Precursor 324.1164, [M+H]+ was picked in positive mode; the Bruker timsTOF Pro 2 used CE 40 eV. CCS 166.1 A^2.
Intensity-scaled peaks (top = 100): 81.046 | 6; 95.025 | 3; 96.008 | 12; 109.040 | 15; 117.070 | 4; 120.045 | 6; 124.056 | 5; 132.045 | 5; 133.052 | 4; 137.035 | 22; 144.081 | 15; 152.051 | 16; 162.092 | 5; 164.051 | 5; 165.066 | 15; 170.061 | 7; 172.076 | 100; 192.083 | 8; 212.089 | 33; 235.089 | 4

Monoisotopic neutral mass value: 323.1081
Precursor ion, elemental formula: C15H16F2N3O3+
Major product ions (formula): 212.089 C11H12F2NO+, 170.061 C11H8NO+, 165.066 C8H9N2O2+, 162.092 C10H12NO+, 152.051 C8H7FNO+, 144.081 C10H10N+, 137.035 C6H5N2O2+, 96.008 C4H2NO2+
Annotate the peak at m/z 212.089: C11H12F2NO+
Interpret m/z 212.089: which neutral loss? C4H4N2O2
Identify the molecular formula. C15H15F2N3O3
RDBE: 9
Anyone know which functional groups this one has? amide; aniline nitrogen; benzene ring; pyrrolidine
Compound: N-{1-[2-(difluoromethoxy)phenyl]pyrrolidin-3-yl}-1,2-oxazole-3-carboxamide
Any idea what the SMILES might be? O(c1ccccc1N1CCC(NC(=O)c2ccon2)C1)C(F)F
